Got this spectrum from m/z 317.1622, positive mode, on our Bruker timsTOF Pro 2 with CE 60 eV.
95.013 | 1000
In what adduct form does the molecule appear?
[M+H]+
Which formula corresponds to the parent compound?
C16H20N4O3
Major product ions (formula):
95.013 C5H3O2+
Suggested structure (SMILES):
CCOc1cc(NC2CCN(C(=O)c3ccoc3)CC2)ncn1
Compound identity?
6-ethoxy-N-[1-(furan-3-carbonyl)piperidin-4-yl]pyrimidin-4-amine
